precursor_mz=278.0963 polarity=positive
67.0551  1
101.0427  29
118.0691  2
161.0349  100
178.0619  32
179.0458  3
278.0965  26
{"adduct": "[M+H]+", "formula": "C13H15N3O2S", "precursor_ion": "C13H16N3O2S+", "groups": "amide, thioether, furan, pyrazole", "smiles": "S1CCC(NC(=O)c2cc(-c3ccco3)[nH]n2)CC1", "instrument": "Bruker timsTOF Pro 2", "collision_energy": "20 eV", "ccs": "166.5"}
